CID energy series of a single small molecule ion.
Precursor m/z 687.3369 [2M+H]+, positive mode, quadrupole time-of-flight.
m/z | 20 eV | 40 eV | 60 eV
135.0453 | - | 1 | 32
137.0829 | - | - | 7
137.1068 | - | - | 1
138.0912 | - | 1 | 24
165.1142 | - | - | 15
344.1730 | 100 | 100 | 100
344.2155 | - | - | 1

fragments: 344.1730 C17H22N5O3+; 165.1142 C8H13N4+; 135.0453 C8H7O2+
formula: C17H21N5O3
smiles: Cc1nnc2n1CCN(C(C)C(=O)NCc1ccc3c(c1)OCO3)C2
